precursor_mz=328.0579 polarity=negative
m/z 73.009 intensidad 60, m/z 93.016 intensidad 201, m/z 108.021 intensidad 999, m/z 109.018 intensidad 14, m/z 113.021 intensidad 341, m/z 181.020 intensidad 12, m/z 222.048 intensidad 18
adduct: [M-H]-
candidate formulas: C13H13F2N3O3S (+1.8 ppm), C14H14F2NO4P (+7.1 ppm), C11H17ClFNO7 (-7.8 ppm); 82 CHNOPSFCl formulas within 10 ppm
formula: C13H13F2N3O3S
rdbe: 8
smiles: CS(=O)(=O)CCn1ccc(NC(=O)c2ccc(F)c(F)c2)n1
instrument: Bruker timsTOF Pro 2
collision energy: 60 eV
ccs: 174.3
